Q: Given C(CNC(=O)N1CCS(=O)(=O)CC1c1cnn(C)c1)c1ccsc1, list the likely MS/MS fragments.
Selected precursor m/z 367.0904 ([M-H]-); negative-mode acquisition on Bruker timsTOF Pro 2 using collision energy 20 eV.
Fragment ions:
m/z 63.9630|3 <O2S->,122.0731|15 <C6H8N3->,152.0187|4 <C7H6NOS->,214.0658|100 <C8H12N3O2S->,275.0972|4 <C13H15N4OS->.
